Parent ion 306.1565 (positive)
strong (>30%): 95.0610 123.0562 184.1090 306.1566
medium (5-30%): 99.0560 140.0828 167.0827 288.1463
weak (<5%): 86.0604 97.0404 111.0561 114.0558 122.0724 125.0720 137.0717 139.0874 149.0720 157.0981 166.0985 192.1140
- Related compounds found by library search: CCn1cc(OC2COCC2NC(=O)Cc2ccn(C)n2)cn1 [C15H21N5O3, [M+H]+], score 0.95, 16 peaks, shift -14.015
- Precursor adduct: [M+H]+
- Give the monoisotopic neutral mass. 305.1488
- What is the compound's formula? C14H19N5O3
- Please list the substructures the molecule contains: amide, pyrazole
- Annotation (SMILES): Cc1cc(CC(=O)NC2COCC2Oc2cnn(C)c2)n[nH]1
- Instrument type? Bruker timsTOF Pro 2
- Energy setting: stepped 20/40/60 eV
- CCS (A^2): 168.4
